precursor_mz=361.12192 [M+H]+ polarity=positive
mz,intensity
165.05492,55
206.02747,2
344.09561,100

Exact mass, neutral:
360.1144
Candidate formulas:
C18H20N2O4S (+0.7 ppm), C8H16ClF3N10O (-0.8 ppm), C9H19F6N4O2P (-0.9 ppm), C17H22ClFO5 (+1.8 ppm), C21H19F3S (-3.6 ppm); 53 CHNOPSFCl formulas within 5 ppm
So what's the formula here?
C18H20N2O4S
What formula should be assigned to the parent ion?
C18H21N2O4S+
Which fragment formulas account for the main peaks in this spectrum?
344.09561 C18H18NO4S+; 165.05492 C9H9O3+
State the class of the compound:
Benzenoids > Benzene and substituted derivatives > Methoxybenzenes
What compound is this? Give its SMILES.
COc1ccc(C(=O)Nc2sc3c(c2C(N)=O)CCCC3)cc1OC
Instrument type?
Orbitrap ID-X
Which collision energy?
20% (normalized)
